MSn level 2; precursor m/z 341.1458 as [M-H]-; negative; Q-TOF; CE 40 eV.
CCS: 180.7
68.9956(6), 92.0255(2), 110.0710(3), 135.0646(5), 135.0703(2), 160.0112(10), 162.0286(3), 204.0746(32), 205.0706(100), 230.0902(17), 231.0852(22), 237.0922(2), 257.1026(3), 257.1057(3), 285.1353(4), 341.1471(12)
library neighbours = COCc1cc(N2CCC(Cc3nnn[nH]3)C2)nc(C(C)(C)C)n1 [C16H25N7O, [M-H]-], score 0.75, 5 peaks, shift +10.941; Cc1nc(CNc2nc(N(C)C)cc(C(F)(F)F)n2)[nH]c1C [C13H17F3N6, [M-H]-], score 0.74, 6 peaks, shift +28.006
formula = C13H17F3N8
precursor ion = C13H16F3N8-
fragments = 257.1026 C11H12F3N4-; 231.0852 C9H10F3N4-; 230.0902 C10H11F3N3-; 205.0706 C7H8F3N4-; 204.0746 C8H9F3N3-; 160.0112 C5HF3N3-; 68.9956 CF3-
name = N,N-dimethyl-2-[3-(1H-1,2,3,4-tetrazol-5-yl)piperidin-1-yl]-6-(trifluoromethyl)pyrimidin-4-amine
smiles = CN(C)c1cc(C(F)(F)F)nc(N2CCCC(c3nnn[nH]3)C2)n1
